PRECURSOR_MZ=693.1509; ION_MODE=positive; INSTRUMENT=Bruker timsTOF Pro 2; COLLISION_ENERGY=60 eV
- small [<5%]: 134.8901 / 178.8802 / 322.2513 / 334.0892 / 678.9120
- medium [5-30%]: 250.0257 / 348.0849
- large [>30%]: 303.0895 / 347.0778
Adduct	[2M+H]+
Formula	C17H15ClN2O4
Precursor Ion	C34H31Cl2N4O8+
Fragments	303.0895 C16H16ClN2O2+; 250.0257 C12H9ClNO3+
Name	1-[3-chloro-4-(pyridin-4-yloxy)benzoyl]pyrrolidine-2-carboxylic acid
Smiles	O=C(O)C1CCCN1C(=O)c1ccc(Oc2ccncc2)c(Cl)c1
